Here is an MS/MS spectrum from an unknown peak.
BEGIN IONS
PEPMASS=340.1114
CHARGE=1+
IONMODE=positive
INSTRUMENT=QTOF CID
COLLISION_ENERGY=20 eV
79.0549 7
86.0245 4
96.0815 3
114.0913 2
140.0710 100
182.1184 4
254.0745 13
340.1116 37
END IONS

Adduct [M+H]+ -> M = 340.1114 - 1.0073 = 339.1041 Da
formula_candidates=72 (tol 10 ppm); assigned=C17H19ClFNO3; error=+1.1 ppm; rdbe=8
Can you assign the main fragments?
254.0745 C13H14ClFNO+, loss of C4H6O2
140.0710 C7H10NO2+, loss of C10H10ClFO
Structural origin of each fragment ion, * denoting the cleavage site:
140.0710 *C(=O)N1CC(O)(C2CC2)C1
Record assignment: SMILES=C1(O)(C2CC2)CN(C(=O)C2CCOC2c2ccc(Cl)c(F)c2)C1; formula=C17H19ClFNO3
Stereochemistry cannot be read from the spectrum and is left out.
